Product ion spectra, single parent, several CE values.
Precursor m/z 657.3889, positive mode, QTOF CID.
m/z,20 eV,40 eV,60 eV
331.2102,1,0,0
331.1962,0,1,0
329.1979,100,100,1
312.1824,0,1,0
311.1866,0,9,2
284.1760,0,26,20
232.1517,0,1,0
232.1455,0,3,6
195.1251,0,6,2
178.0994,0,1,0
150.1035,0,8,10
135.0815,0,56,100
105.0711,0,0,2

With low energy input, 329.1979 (C18H25N4O2+) is the prominent product ion; with high energy input, 135.0815 (C9H11O+) is.
Adduct	[2M+H]+
Fragments	329.1979 C18H25N4O2+, 284.1760 C17H22N3O+, 150.1035 C8H12N3+, 135.0815 C9H11O+
Formula	C18H24N4O2
Smiles	COc1cc(CNC2CCCN(c3ccn(C)n3)C2=O)ccc1C
Name	3-{[(3-methoxy-4-methylphenyl)methyl]amino}-1-(1-methyl-1H-pyrazol-3-yl)piperidin-2-one
